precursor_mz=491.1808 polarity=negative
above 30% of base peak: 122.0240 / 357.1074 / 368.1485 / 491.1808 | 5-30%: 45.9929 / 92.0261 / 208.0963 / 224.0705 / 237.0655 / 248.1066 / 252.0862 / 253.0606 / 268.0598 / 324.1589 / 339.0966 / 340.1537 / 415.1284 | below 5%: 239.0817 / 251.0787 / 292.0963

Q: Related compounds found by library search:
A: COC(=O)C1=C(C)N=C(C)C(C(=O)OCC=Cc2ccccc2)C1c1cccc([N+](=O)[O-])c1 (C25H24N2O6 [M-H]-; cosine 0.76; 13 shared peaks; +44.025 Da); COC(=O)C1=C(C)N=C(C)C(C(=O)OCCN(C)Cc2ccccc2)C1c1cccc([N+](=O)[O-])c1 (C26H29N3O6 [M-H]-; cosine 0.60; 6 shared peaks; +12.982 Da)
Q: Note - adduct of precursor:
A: [M-H]-
Q: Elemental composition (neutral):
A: C27H28N2O7
Q: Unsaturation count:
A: 15
Q: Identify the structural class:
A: Pyridines and derivatives / Hydropyridines
Q: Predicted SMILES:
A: COCCOC(=O)C1=C(C)NC(C)=C(C(=O)OCC=Cc2ccccc2)C1c1cccc([N+](=O)[O-])c1
Q: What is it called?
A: cilnidipine
Q: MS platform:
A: Orbitrap ID-X
Q: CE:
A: NCE 20%
